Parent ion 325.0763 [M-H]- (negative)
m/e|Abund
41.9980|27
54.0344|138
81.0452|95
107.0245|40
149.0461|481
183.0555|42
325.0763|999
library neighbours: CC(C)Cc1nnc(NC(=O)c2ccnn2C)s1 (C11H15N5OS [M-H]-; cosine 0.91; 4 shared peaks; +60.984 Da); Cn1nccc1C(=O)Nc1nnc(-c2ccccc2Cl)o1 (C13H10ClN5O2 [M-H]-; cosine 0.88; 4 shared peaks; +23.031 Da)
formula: C16H14N4O2S
fragments: 107.0245 C5H3N2O-; 81.0452 C4H5N2-
smiles: c1(-c2ccccc2)nc(NC(=O)c2ccnn2C)sc1C(C)=O
instrument: Orbitrap ID-X
collision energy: NCE 20/60 merged
